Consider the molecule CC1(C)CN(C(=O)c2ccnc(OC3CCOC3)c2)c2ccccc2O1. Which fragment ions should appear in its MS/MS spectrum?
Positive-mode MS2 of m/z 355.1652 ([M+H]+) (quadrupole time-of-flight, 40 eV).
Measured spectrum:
MZ=94.030 int=17;
MZ=122.025 int=100;
MZ=138.093 int=7;
MZ=163.100 int=18;
MZ=242.082 int=6;
MZ=243.113 int=5;
MZ=257.129 int=7;
MZ=285.124 int=59
Ion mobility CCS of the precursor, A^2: 186.0
